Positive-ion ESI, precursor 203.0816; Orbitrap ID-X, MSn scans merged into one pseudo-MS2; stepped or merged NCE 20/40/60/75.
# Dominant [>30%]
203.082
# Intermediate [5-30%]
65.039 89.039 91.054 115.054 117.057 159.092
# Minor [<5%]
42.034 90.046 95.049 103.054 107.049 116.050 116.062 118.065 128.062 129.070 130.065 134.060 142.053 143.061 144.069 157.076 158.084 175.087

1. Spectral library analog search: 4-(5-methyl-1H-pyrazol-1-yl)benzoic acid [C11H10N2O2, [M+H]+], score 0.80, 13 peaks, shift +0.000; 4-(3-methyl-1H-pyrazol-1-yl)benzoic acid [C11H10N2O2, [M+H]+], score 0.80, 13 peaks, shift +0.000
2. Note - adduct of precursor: [M+H]+
3. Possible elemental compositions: C11H10N2O2 (+0.5 ppm), C8H14ClF3 (+3.5 ppm), C6H13F3N2S (-4.1 ppm); 4 CHNOPSFCl formulas within 5 ppm
4. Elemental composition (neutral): C11H10N2O2
5. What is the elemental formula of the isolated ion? C11H11N2O2+
6. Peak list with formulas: 159.092 C10H11N2+; 158.084 C10H10N2+; 157.076 C10H9N2+
7. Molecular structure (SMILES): Cc1nnc2ccc(C(=O)O)cc2c1C
8. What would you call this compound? 3,4-dimethylcinnoline-6-carboxylic acid
